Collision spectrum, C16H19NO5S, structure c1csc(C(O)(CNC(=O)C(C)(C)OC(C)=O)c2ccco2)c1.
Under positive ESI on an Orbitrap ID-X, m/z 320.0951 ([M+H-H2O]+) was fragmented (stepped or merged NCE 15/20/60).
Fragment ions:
major (30-100%): [260.074 [C14H14NO2S+]	232.079 [C13H14NOS+]]
moderate (5-30%): [147.026 [C9H7S+]	162.037 [C9H8NS+]	215.053	190.032 [C10H8NOS+]	172.034	217.068	214.069 [C13H12NS+]]
minor (0-5%): [97.010 [C5H5S+]	43.018 [C2H3O+]	200.029	59.049 [C3H7O+]	171.026	188.053	216.048 [C12H10NOS+]	187.058	151.045	204.085	135.026 [C8H7S+]]
